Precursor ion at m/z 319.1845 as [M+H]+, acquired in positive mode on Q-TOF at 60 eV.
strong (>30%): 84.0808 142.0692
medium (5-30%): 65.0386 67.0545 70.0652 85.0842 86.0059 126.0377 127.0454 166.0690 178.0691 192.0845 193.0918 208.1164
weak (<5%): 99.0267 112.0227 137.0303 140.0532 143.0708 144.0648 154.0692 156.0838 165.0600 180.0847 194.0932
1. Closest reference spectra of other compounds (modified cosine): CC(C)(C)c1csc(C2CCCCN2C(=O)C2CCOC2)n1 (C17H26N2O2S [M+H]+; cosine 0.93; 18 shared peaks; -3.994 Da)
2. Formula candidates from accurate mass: C18H26N2OS (+2.0 ppm), C16H31O2PS (-3.2 ppm), C17H31ClOS (-3.7 ppm), C15H30N2OS2 (-8.6 ppm); 26 CHNOPSFCl formulas within 10 ppm
3. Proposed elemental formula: C18H26N2OS
4. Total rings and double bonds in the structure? 7
5. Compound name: 2-(4-tert-butyl-1,3-thiazol-2-yl)-1-(cyclopent-3-ene-1-carbonyl)piperidine
6. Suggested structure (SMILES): CC(C)(C)c1csc(C2CCCCN2C(=O)C2CC=CC2)n1
